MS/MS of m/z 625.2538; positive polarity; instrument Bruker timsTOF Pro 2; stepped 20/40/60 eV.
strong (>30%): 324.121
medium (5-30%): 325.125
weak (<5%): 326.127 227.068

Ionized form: [2M+Na]+
What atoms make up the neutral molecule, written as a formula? C17H19NO4
Fragmentation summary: 324.121 C17H19NNaO4+
Propose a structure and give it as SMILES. CCc1oc2ccccc2c1CC(=O)N1CCCC1C(=O)O
